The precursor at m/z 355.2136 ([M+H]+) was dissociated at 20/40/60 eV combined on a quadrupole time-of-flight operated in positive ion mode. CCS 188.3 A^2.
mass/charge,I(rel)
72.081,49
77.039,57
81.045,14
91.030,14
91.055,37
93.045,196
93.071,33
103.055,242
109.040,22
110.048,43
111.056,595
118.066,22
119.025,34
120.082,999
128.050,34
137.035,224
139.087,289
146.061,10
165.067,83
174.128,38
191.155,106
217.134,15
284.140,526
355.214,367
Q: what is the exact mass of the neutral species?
354.2056
Which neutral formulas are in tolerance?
C20H26N4O2 (+2.1 ppm), C12H31ClN8S (-5.0 ppm), C16H22N10 (+9.7 ppm); 39 CHNOPSFCl formulas within 10 ppm
What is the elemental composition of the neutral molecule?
C20H26N4O2
Which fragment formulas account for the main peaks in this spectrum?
284.140 C16H18N3O2+; 139.087 C7H11N2O+; 120.082 C8H10N+; 111.056 C5H7N2O+; 103.055 C8H7+
Substructure-indicative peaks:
77.039 = phenyl
Candidate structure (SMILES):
CCOc1ncccc1NC(=O)NCC(c1ccccc1)N1CCCC1
